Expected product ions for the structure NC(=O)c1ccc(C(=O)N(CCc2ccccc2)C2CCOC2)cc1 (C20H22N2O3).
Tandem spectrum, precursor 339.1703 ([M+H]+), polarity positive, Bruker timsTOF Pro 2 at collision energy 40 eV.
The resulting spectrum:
SMALL: [103.0179 [C7H3O+], 120.0447 [C7H6NO+], 339.1722 [C20H23N2O3+]]
MEDIUM: [77.0386 [C6H5+], 79.0543 [C6H7+], 103.0547 [C8H7+], 148.0397 [C8H6NO2+]]
LARGE: [105.0702 [C8H9+]]
Ion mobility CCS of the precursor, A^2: 180.4
